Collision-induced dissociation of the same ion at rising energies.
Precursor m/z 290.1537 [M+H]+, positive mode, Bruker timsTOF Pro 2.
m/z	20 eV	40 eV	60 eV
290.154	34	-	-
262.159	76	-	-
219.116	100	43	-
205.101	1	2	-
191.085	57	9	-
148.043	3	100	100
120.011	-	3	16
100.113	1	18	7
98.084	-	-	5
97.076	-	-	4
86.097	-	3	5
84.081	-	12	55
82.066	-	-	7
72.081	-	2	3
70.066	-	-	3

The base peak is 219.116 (C9H19N2O2S+) when the collision energy is low and 148.043 (C5H10NO2S+) when it is high.
{"formula": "C12H23N3O3S", "smiles": "CCC1C(=O)NCCCN1CCN1CCCS1(=O)=O"}
